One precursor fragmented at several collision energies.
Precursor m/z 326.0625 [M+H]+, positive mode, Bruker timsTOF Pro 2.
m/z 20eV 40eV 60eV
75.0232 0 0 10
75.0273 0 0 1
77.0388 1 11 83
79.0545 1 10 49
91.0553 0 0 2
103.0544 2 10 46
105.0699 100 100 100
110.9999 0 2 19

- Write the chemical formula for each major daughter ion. 110.9999 C6H4Cl+, 105.0699 C8H9+, 103.0544 C8H7+, 79.0545 C6H7+, 77.0388 C6H5+
- Which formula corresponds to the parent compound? C15H16ClNO3S
- Connectivity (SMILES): COc1ccc(Cl)cc1S(=O)(=O)NCCc1ccccc1
